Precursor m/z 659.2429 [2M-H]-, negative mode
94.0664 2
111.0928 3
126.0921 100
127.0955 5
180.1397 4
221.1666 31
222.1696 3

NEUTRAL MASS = 330.1249
FORMULA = C14H22N2O5S
SMILES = CCCC(C(=O)O)S(=O)(=O)Cc1noc(C2CCCCC2)n1
INSTRUMENT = Bruker timsTOF Pro 2
COLLISION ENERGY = 60 eV
CCS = 243.5
